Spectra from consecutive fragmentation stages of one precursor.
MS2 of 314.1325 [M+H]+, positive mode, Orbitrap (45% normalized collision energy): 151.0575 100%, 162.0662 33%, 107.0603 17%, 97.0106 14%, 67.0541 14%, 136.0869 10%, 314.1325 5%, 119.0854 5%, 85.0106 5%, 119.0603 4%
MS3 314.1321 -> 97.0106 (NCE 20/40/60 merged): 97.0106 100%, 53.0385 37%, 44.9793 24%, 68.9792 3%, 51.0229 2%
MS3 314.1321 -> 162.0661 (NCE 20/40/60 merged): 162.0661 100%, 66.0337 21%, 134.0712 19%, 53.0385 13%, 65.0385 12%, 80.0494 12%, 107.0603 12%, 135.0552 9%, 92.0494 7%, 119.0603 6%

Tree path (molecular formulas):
C17H20N3OS+ -(C12H15N3O)-> C5H5S+
C17H20N3OS+ -(C9H12S)-> C8H8N3O+
1. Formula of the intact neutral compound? C17H19N3OS
2. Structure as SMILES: O=C(N1CCc2ncncc2C1)C1(c2cccs2)CCCC1
